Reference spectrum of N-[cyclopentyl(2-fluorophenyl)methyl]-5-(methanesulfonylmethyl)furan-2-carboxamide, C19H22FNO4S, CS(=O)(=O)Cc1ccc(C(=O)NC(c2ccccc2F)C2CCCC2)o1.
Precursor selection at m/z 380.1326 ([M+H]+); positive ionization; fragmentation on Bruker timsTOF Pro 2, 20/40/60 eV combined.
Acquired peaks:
m/z	rel. int.	annotation
79.0179	2	C5H3O+
81.0700	5	C6H9+
83.0293	3
96.0447	2	C5H6NO+
109.0453	100	C7H6F+
123.0611	2	C8H8F+
124.0398	21	C6H6NO2+
135.0609	12	C9H8F+
177.1080	40	C12H14F+
204.0331	11	C7H10NO4S+
380.1325	5	C19H23FNO4S+
CCS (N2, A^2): 189.0
